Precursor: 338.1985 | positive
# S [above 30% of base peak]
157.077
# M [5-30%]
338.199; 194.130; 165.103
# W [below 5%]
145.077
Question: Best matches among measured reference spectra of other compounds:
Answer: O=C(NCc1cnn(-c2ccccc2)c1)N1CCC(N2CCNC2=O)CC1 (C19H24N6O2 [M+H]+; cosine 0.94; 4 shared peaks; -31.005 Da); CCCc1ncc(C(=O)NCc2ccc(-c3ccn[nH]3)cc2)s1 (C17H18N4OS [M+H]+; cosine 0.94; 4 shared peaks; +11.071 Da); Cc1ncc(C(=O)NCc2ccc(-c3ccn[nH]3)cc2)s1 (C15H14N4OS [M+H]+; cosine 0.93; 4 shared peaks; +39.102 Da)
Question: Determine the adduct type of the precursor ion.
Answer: [M+H]+
Question: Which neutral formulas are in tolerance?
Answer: C19H23N5O (+2.9 ppm), C15H29ClFN3O2 (-6.0 ppm), C16H33ClNO2P (-7.5 ppm); 22 CHNOPSFCl formulas within 10 ppm
Question: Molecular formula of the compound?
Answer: C19H23N5O
Question: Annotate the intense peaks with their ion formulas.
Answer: 194.130 C10H16N3O+; 165.103 C9H13N2O+; 157.077 C10H9N2+; 145.077 C9H9N2+
Question: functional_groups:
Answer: amide, benzene ring, pyrazole
Question: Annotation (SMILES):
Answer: C(C)n1cc(C(=O)NCc2ccc(-c3ccn[nH]3)cc2)c(C(C)C)n1
Question: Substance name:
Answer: 1-ethyl-3-(propan-2-yl)-N-{[4-(1H-pyrazol-5-yl)phenyl]methyl}-1H-pyrazole-4-carboxamide
Question: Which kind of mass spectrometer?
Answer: Bruker timsTOF Pro 2
Question: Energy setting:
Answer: 20 eV
Question: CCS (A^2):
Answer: 189.8
